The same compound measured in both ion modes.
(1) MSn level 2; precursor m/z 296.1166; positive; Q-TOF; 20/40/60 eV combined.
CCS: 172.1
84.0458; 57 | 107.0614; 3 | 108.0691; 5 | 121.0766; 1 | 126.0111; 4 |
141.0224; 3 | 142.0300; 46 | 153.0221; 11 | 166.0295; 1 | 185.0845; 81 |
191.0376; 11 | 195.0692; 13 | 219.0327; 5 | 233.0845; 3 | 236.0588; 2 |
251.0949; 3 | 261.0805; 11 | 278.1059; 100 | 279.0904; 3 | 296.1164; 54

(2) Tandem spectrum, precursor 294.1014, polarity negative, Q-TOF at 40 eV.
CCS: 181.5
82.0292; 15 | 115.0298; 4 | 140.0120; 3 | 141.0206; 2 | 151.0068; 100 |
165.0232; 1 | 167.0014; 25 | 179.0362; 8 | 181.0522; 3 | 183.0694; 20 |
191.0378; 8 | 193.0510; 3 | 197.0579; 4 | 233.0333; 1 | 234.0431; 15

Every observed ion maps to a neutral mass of 295.1093 from 296.1166 as [M+H]+; 295.1087 from 294.1014 as [M-H]-.
Q: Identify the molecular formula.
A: C14H18ClN3O2
Q: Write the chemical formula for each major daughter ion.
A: from the [M+H]+ precursor, 278.1059 C14H17ClN3O+; 195.0692 C10H12ClN2+; 185.0845 C9H14ClN2+; 142.0300 C9H4NO+; 84.0458 C4H6NO+
Q: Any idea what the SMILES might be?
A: CCCNc1ccc(Cl)cc1NC(=O)C1CCC(=O)N1
Q: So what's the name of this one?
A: N-[5-chloro-2-(propylamino)phenyl]-5-oxopyrrolidine-2-carboxamide
